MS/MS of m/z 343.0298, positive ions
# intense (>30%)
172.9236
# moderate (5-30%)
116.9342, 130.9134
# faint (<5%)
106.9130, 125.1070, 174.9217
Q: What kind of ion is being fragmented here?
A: [M+H]+
Q: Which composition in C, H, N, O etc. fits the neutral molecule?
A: C13H15BrN2O4
Q: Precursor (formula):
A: C13H16BrN2O4+
Q: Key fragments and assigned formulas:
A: 172.9236 C5H2BrO2+; 116.9342 C3H2Br+
Q: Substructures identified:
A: amide; imide; furan; aryl bromide
Q: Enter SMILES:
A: CCCN(C(=O)c1ccoc1Br)C1CC(=O)N(C)C1=O
Q: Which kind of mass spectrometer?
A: Bruker timsTOF Pro 2
Q: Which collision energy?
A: stepped 20/40/60 eV
Q: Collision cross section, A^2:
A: 161.9
